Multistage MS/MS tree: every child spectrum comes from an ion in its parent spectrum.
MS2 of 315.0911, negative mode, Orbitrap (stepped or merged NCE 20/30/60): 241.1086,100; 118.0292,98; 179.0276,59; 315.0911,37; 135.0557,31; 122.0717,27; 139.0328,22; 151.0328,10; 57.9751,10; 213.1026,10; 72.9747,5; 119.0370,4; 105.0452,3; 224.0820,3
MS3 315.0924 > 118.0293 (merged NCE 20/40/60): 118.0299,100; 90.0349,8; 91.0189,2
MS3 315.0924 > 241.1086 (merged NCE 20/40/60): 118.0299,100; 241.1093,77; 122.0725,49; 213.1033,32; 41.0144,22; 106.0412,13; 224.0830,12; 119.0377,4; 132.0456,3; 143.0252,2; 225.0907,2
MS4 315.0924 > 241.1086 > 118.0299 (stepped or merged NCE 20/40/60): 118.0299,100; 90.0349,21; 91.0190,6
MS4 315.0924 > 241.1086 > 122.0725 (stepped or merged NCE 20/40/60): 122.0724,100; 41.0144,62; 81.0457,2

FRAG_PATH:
C15H15N4O2S- -(C8H11N3OS)-> C7H4NO-
Adduct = [M-H]-
Formula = C15H16N4O2S
Smiles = Cc1cc(C)nc(SCC(=O)NN=Cc2cccc(O)c2)n1
Name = 2-[(4,6-dimethyl-2-pyrimidinyl)sulfanyl]-N'-(3-hydroxybenzylidene)acetohydrazide
